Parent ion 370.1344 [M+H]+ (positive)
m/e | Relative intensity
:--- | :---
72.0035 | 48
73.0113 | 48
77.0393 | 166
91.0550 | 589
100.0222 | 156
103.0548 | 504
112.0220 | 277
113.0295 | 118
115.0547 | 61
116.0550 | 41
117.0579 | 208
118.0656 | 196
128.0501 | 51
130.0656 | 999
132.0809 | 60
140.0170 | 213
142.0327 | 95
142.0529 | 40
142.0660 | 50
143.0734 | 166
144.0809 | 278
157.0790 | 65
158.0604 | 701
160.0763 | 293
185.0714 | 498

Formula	C18H19N5O2S
Fragments	140.0170 C6H6NOS+; 112.0220 C5H6NS+; 91.0550 C7H7+
Groups	amide, benzene ring, morpholine, thiazole
Smiles	Cc1cccc(-n2cc(C(=O)N3CCOCC3c3nc(C)cs3)nn2)c1
Instrument	Bruker timsTOF Pro 2
Collision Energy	60 eV
